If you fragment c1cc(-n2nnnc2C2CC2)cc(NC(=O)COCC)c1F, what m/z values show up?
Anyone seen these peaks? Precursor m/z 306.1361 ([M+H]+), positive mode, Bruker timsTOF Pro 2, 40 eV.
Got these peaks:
Ion m/z, Abundance, label
97.0107, 32, 
110.0407, 26, C6H5FN+
122.0403, 32, C7H5FN+
125.0451, 44, 
175.0671, 42, 
176.0729, 44, C10H10NO2+
177.0783, 25, 
189.0818, 100, 
190.0793, 37, 
192.0934, 52, 
204.0935, 49, 
263.1190, 44, 
Collision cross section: 173.1
